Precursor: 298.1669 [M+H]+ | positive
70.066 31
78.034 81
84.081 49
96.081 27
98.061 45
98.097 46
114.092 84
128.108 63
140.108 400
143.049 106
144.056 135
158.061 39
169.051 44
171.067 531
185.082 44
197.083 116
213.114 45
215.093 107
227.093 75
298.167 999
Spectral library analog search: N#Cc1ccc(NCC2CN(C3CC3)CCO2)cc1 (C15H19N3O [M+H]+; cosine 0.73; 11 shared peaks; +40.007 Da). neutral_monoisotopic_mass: 297.1590. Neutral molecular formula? C16H19N5O. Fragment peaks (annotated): 215.093 C11H11N4O+; 197.083 C11H9N4+; 171.067 C9H7N4+; 144.056 C8H6N3+; 140.108 C8H14NO+. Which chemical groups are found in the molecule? tertiary amine; nitrile; pyridine; morpholine; imidazole. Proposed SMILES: N#Cc1c(NCC2CN(C3CC3)CCO2)nc2ccccn12. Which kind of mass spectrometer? Bruker timsTOF Pro 2. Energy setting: 20/40/60 eV combined. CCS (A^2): 168.6.
